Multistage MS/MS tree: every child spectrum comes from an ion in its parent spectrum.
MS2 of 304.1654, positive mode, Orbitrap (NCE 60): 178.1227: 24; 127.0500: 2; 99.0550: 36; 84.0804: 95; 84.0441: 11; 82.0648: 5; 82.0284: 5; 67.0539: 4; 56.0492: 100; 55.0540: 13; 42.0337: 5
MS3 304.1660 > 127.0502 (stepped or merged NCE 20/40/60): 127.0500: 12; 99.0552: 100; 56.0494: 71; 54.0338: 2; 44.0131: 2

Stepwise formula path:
C16H22N3O3+ -(C11H15NO)-> C5H7N2O2+
1. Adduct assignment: [M+H]+
2. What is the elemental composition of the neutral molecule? C16H21N3O3
3. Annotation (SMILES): NC(=O)NC1(C(=O)N2CCC(c3ccc(O)cc3)CC2)CC1
